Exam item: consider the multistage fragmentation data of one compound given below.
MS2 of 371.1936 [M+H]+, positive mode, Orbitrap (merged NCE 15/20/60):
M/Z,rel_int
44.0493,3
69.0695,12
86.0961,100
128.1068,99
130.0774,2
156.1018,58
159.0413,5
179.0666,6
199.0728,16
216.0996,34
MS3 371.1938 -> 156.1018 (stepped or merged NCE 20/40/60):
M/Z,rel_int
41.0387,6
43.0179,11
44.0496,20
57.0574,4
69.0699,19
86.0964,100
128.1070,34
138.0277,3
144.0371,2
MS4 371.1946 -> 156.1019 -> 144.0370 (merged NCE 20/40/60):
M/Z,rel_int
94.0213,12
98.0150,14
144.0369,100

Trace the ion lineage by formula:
C19H26F3N2O2+ -(C11H12F3N)-> C8H14NO2+
- Composition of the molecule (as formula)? C19H25F3N2O2
- Assigned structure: CCC(C)C(NC(C)=O)C(=O)NC1CC(c2ccc(C(F)(F)F)cc2)C1
